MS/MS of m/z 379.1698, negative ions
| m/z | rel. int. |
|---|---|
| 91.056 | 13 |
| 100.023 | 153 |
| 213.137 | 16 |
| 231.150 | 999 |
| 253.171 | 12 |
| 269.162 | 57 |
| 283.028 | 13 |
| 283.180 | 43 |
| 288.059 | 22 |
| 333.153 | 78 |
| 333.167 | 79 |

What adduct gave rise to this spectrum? [M+HCOO]-. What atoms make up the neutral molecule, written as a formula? C18H26N2O2S. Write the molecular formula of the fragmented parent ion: C19H27N2O4S-. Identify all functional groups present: urea, benzene ring. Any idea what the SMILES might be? O=C(NCC1(Cc2ccccc2)CCCC1)NC1CCS(=O)C1. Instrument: Bruker timsTOF Pro 2. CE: 40 eV. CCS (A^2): 206.2.
